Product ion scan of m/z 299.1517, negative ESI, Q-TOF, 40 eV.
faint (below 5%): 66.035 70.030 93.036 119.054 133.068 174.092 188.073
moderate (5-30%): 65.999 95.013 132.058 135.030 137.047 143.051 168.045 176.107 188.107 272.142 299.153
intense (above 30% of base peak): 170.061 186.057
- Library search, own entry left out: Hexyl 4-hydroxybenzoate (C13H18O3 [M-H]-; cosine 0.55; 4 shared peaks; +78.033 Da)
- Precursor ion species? [M-H]-
- Enter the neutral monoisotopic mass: 300.1586
- Empirical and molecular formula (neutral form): C16H20N4O2
- Precursor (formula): C16H19N4O2-
- Fragment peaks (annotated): 272.142 C15H18N3O2-; 174.092 C11H12NO-; 137.047 C5H5N4O-
- What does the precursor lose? CHN (hydrogen cyanide) to 272.142
- RDBE: 9
- Structure, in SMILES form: CCOc1ccccc1C1CCN(C(=O)c2c[nH]nn2)CC1
